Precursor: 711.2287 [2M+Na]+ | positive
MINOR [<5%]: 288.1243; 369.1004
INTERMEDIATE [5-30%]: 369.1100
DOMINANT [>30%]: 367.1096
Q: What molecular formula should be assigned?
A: C18H20N2O3S
Q: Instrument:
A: Bruker timsTOF Pro 2
Q: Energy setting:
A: stepped 20/40/60 eV
Q: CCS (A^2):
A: 253.1
